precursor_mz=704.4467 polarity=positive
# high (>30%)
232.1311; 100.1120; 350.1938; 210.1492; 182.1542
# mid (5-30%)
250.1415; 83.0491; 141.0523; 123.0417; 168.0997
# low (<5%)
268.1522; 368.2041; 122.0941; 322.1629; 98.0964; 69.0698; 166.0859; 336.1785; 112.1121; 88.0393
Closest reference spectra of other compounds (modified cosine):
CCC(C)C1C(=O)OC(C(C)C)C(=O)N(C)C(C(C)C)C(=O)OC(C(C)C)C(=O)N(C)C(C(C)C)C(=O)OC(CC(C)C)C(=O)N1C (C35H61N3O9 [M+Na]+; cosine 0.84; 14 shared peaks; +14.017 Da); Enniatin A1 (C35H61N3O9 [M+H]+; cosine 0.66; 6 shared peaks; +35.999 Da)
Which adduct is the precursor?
[M+Na]+
Mass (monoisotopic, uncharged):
681.4564
So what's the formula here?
C36H63N3O9
Precursor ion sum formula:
C36H63N3NaO9+
So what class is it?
Depsipeptides
Please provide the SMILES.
CCC(C)C1C(=O)OC(C(C)C)C(=O)N(C)C(C(C)CC)C(=O)OC(C(C)C)C(=O)N(C)C(C(C)CC)C(=O)OC(C(C)C)C(=O)N1C
What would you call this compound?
Enniatin A
Family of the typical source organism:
Nectriaceae
MS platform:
Orbitrap ID-X
Collision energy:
NCE 60%
